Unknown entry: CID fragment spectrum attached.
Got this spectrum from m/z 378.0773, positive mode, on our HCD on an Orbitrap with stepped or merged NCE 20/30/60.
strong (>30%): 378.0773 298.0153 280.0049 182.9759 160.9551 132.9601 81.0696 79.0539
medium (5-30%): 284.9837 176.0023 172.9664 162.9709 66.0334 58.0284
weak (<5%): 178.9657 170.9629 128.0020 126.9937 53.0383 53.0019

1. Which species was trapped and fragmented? [M+H-H2O]+
2. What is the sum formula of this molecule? C18H19Cl2N3O3
3. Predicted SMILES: CN(CC1(O)CCCC1)C(=O)c1ccc(Oc2cccc(Cl)c2Cl)nn1
